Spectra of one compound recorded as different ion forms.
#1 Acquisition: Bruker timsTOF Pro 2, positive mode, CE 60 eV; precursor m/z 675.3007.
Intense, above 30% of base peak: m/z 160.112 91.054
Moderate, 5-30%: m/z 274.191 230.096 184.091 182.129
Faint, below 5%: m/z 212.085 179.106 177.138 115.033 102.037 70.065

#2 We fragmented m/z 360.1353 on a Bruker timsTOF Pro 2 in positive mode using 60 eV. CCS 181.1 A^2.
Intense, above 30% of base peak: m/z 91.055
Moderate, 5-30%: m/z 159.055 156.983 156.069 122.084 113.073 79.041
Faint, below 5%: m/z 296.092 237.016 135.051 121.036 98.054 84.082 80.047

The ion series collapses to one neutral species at 337.1467 from 675.3007 as [2M+H]+, 337.1461 from 360.1353 as [M+Na]+.
Elemental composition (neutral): C16H23N3O3S
Major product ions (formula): from the [2M+H]+ precursor, 182.129 C9H16N3O+; 91.054 C7H7+
Predicted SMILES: O=C(C1CCCN1S(=O)(=O)Cc1ccccc1)N1CCNCC1
